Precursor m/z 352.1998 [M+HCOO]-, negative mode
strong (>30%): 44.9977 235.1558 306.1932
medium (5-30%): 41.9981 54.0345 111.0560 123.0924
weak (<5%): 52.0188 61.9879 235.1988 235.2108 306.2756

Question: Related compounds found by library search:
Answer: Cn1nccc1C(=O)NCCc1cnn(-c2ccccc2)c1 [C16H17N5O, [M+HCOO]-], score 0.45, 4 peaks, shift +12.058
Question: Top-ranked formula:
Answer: C15H25N5O2
Question: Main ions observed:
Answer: 306.1932 C15H24N5O2-, 235.1558 C12H19N4O-, 111.0560 C5H7N2O-, 54.0345 C3H4N-, 41.9981 CNO-
Question: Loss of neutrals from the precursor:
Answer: CH2O2 (formic acid from the adduct) to 306.1932
Question: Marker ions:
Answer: 41.9981 = cyanate
Question: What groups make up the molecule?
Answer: amide; urea; pyrrolidine; pyrazole
Question: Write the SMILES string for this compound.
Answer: CCNC(=O)N1CCC(NC(=O)c2cc(C(C)C)nn2C)C1
Question: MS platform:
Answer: Orbitrap ID-X
Question: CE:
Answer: merged NCE 15/20/60
